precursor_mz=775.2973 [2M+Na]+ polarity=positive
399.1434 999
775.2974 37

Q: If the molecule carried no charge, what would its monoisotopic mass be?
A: 376.1535
Q: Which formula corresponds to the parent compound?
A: C21H20N4O3
Q: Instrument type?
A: Bruker timsTOF Pro 2
Q: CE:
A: 20 eV
Q: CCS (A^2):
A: 271.0
